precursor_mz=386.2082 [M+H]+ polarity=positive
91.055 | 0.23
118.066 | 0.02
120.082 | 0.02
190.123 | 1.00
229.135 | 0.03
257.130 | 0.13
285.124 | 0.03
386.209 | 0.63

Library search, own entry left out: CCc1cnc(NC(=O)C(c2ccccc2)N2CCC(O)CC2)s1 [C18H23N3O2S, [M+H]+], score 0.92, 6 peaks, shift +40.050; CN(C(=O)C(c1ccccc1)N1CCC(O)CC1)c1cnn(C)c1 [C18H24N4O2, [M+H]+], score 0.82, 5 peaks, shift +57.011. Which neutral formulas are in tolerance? C17H34F2NO2PS (-1.7 ppm), C21H27N3O4 (+2.0 ppm), C24H26F3N (-2.1 ppm), C16H25F2N7O2 (-7.4 ppm); 62 CHNOPSFCl formulas within 10 ppm. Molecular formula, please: C21H27N3O4. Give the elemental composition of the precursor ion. C21H28N3O4+. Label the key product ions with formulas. 257.130 C15H17N2O2+; 190.123 C12H16NO+; 91.055 C7H7+. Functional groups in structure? amide, alcohol, tertiary amine, benzene ring, piperidine. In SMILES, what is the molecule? O=C(C(c1ccccc1)N1CCC(O)CC1)N1CCC(c2cc(O)no2)CC1. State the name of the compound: 1-[4-(3-hydroxy-1,2-oxazol-5-yl)piperidin-1-yl]-2-(4-hydroxypiperidin-1-yl)-2-phenylethan-1-one. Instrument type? Bruker timsTOF Pro 2. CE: 20/40/60 eV combined. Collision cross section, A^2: 195.4.
